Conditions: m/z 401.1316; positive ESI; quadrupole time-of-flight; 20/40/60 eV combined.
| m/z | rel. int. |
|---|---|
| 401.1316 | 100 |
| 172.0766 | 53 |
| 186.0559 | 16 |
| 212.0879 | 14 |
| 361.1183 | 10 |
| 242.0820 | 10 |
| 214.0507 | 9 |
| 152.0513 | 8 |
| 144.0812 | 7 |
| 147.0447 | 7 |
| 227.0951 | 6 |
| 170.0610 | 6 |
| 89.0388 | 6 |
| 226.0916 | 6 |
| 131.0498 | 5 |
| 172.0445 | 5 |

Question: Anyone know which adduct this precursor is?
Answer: [M+H]+
Question: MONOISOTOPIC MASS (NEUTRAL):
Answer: 400.1235
Question: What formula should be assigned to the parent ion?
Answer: C21H19F2N2O4+
Question: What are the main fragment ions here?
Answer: 361.1183 C21H17N2O4+; 212.0879 C11H12F2NO+; 144.0812 C10H10N+; 89.0388 C7H5+
Question: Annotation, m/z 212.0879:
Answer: C11H12F2NO+
Question: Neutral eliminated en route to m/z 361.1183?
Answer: F2H2
Question: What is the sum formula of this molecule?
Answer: C21H18F2N2O4
Question: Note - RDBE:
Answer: 13
Question: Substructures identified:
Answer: amide; aniline nitrogen; benzene ring; pyrrolidine
Question: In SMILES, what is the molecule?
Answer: O=C(NC1CCN(c2ccccc2OC(F)F)C1)c1cc(=O)c2ccccc2o1
